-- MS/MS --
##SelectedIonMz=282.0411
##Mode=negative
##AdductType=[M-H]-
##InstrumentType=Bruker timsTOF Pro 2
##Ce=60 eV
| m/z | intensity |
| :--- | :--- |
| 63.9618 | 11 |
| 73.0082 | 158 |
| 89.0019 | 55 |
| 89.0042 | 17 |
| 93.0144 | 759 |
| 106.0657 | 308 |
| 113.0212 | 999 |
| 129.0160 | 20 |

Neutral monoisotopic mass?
283.0479
Precursor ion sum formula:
C13H10F2NO2S-
Assign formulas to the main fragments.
113.0212 C6H3F2-; 106.0657 C7H8N-; 93.0144 C6H2F-; 73.0082 C6H-
Any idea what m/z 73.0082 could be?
C6H-
The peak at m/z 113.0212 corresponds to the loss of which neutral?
C7H7NO2S
Best-fit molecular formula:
C13H11F2NO2S
From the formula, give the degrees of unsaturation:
8
Which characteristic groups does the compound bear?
aniline nitrogen; sulfonamide; benzene ring; aryl fluoride
Identify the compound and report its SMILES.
Cc1ccccc1NS(=O)(=O)c1ccc(F)c(F)c1
